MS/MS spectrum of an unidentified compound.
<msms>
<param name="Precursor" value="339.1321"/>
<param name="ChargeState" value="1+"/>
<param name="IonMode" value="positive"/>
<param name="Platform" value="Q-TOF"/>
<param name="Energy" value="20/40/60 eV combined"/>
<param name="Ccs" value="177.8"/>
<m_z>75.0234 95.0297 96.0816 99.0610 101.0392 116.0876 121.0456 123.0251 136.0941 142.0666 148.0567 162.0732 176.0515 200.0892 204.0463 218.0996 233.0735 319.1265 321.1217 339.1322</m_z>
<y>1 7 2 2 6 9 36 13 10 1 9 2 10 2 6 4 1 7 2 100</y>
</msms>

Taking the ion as [M+H]+, the neutral mass is 339.1321 - 1.0073 = 338.1248 Da.
Accurate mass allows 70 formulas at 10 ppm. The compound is C17H17F3N2O2 (+1.8 ppm, 9 rings plus double bonds).
Product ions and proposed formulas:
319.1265 C17H17F2N2O2+, loss of hydrogen fluoride (FH)
204.0463 C11H7FNO2+, loss of C6H11F2N
148.0567 C6H8F2NO+, loss of C11H10FNO
136.0941 C6H12F2N+, loss of C11H6FNO2
116.0876 C6H11FN+, loss of C11H7F2NO2
95.0297 C6H4F+, loss of C11H14F2N2O2
Bond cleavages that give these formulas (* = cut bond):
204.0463 *C(=O)Cc1coc(-c2ccc(F)cc2)n1
148.0567 *C(=O)N1CCC(F)(F)C(*)C1
136.0941 *N1CCC(F)(F)C(C)C1
95.0297 *c1ccc(F)cc1
Confirmed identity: 1-(4,4-difluoro-3-methylpiperidin-1-yl)-2-[2-(4-fluorophenyl)-1,3-oxazol-4-yl]ethan-1-one, C17H17F3N2O2, c1(-c2nc(CC(=O)N3CCC(F)(F)C(C)C3)co2)ccc(F)cc1
